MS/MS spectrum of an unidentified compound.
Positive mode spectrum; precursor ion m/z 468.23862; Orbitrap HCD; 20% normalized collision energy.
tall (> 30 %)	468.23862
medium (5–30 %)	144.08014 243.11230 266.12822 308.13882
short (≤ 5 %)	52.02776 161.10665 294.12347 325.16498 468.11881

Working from [M+H]+: M = 468.23862 - 1.0073 = 467.2313 Da.
Formula: C28H29N5O2, -1.7 ppm, RDBE 17 (one of 68 candidates at 5 ppm).
Product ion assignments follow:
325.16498 C18H21N4O2+, loss of C10H9N
308.13882 C18H18N3O2+, loss of C10H12N2
266.12822 C16H16N3O+, loss of C12H14N2O
144.08014 C10H10N+, loss of C18H20N4O2
These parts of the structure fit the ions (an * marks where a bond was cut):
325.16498 *NC(=O)CCc1c(OC)nc2c(c(C)nn2-c2ccccc2)c1C
308.13882 *C(=O)CCc1c(OC)nc2c(c(C)nn2-c2ccccc2)c1C
266.12822 *Cc1c(OC)nc2c(c(C)nn2-c2ccccc2)c1C
144.08014 *CCc1c[nH]c2ccccc12
Our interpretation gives N-[2-(1H-INDOL-3-YL)ETHYL]-3-{6-METHOXY-3,4-DIMETHYL-1-PHENYL-1H-PYRAZOLO[3,4-B]PYRIDIN-5-YL}PROPANAMIDE (C28H29N5O2): C(=O)(CCc1c(OC)nc2c(c(C)nn2-c2ccccc2)c1C)NCCc1c[nH]c2ccccc12
